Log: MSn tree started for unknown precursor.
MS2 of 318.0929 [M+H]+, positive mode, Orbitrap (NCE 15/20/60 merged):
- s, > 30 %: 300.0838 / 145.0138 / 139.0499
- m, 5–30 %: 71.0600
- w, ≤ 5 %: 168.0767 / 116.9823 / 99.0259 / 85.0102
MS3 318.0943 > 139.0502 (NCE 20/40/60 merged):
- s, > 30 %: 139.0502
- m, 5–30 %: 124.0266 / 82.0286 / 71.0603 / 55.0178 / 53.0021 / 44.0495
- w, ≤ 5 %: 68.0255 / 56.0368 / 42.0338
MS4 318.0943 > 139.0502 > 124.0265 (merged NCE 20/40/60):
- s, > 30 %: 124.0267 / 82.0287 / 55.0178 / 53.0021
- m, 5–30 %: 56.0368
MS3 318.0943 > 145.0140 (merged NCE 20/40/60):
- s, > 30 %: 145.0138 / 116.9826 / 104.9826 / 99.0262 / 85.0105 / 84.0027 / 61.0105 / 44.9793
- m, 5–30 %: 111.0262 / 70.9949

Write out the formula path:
C12H20N3O3S2+ -(C6H13NOS2)-> C6H7N2O2+ -(CH3)-> C5H4N2O2+
C12H20N3O3S2+ -(C6H11N3O3)-> C6H9S2+
- Anyone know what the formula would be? C12H19N3O3S2
- Compound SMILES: COc1nn(C)cc1C(=O)NCC1(O)CSCCSC1
